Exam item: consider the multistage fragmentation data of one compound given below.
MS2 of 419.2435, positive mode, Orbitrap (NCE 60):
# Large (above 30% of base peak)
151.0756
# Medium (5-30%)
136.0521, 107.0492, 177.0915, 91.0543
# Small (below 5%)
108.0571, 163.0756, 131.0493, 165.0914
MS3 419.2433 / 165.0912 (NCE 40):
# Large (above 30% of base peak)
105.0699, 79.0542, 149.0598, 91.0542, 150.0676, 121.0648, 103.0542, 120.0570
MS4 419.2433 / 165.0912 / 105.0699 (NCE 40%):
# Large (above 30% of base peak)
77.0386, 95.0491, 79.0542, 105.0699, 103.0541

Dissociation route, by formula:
C24H35O6+, minus C14H22O4 gives C10H13O2+, minus C2H4O2 gives C8H9+
{"adduct": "[M+H]+", "formula": "C24H34O6", "class": "Dibenzylbutane lignans", "smiles": "COCC(Cc1ccc(OC)c(OC)c1)C(COC)Cc1ccc(OC)c(OC)c1", "name": "Phyllanthin"}
